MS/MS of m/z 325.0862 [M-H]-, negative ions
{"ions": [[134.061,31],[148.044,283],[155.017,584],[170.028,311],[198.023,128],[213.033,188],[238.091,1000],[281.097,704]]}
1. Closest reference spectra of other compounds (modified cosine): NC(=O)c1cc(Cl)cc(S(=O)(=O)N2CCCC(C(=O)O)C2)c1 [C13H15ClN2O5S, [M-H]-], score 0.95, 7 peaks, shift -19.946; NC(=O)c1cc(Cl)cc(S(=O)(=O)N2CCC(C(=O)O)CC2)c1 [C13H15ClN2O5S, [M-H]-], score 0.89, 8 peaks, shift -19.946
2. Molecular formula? C14H18N2O5S
3. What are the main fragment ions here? 281.097 C13H17N2O3S-, 238.091 C12H16NO2S-, 155.017 C7H7O2S-
4. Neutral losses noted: CO2 (carbon dioxide) to 281.097
5. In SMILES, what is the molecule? Cc1ccc(S(=O)(=O)N2CCCC(C(=O)O)C2)cc1C(N)=O
6. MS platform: Bruker timsTOF Pro 2
7. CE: 40 eV
8. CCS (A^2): 167.9
